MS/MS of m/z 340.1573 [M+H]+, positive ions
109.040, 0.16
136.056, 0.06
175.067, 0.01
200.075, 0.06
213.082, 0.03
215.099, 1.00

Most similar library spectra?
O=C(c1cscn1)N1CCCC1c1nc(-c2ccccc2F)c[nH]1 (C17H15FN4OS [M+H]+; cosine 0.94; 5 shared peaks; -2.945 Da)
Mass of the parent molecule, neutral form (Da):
339.1495
Assigned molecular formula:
C18H18FN5O
What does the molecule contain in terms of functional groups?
amide; benzene ring; pyrrolidine; imidazole; aryl fluoride
In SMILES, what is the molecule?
n1c(-c2ccccc2F)c[nH]c1C1CCCN1C(=O)c1cn(C)cn1
MS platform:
Bruker timsTOF Pro 2
Collision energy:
40 eV
CCS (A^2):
180.5
